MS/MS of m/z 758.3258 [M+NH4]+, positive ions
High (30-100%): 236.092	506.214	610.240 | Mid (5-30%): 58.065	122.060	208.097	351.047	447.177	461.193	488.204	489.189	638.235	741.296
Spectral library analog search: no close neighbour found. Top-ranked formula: C37H48N4O8S2. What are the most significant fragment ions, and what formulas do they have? 610.240 C32H40N3O5S2+, 506.214 C25H36N3O4S2+, 236.092 C12H14NO4+. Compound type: Organic acids and derivatives > Carboxylic acids and derivatives > Amino acids, peptides, and analogues. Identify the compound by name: Odevixibat. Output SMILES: c12cc(OCC(=O)NC(C(=O)NC(CC)C(=O)O)c3ccc(O)cc3)c(SC)cc1N(c1ccccc1)CC(CCCC)(CCCC)NS2(=O)=O. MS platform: Orbitrap ID-X. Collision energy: NCE 20.
